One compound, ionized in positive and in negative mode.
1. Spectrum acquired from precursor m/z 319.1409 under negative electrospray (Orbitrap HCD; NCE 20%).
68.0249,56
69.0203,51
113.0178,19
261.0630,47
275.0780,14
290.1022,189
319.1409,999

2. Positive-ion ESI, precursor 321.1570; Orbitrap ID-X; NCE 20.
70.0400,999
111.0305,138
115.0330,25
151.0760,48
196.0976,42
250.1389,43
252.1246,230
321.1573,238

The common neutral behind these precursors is 320.1482 from 319.1409 as [M-H]-; 320.1497 from 321.1570 as [M+H]+.
1. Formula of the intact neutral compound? C15H20N4O4
2. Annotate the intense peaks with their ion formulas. from the [M+H]+ precursor, 252.1246 C13H18NO4+; 196.0976 C10H14NO3+; 151.0760 C9H11O2+; 111.0305 C3H3N4O+; 70.0400 C2H4N3+
3. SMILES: CCOc1cc(C(=O)Nn2cnnc2)cc(OCC)c1OCC
